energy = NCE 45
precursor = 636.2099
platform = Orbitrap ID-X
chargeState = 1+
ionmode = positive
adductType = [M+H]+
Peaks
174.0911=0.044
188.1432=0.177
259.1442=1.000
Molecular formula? C29H32F3N5O6S. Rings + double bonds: 15. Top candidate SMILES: Cc1cc(N2C(=O)NC(=O)C2(C)C)cc(C)c1CCS(=O)(=O)N1CCC2(CC1)N=C(c1ccc(OC(F)(F)F)cc1)NC2=O.
